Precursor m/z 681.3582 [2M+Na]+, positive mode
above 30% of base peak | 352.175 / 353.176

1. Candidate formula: C17H23N5O2
2. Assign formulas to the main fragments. 352.175 C17H23N5NaO2+
3. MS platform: Bruker timsTOF Pro 2
4. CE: 40 eV
5. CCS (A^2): 259.2
